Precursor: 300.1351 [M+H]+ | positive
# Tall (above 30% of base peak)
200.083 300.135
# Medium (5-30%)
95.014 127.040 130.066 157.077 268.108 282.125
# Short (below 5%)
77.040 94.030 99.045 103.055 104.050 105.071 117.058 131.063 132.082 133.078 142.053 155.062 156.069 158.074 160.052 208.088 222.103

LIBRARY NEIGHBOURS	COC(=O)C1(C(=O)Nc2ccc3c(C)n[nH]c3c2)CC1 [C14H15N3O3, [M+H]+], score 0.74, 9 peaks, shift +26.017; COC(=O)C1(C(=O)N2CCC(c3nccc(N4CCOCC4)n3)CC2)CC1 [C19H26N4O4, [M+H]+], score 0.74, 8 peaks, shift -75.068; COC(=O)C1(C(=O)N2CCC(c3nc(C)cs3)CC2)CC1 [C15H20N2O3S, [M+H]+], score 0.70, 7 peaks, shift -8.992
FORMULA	C16H17N3O3
GROUPS	ester, amide, methoxy, benzene ring, pyrazole
SMILES	COC(=O)C1(C(=O)Nc2cc(C)n(-c3ccccc3)n2)CC1
INSTRUMENT	Bruker timsTOF Pro 2
COLLISION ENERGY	stepped 20/40/60 eV
CCS	172.5
